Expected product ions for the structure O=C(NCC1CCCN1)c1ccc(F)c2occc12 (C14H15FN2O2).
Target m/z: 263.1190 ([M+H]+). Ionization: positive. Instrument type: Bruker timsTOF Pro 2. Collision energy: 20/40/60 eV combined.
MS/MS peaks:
263.1197 / 60 = C14H16FN2O2+
246.0933 / 35 = C14H13FNO2+
163.0206 / 100 = C9H4FO2+
135.0245 / 42 = C8H4FO+
107.0296 / 33 = C7H4F+
84.0810 / 12 = C5H10N+
Ion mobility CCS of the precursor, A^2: 161.0
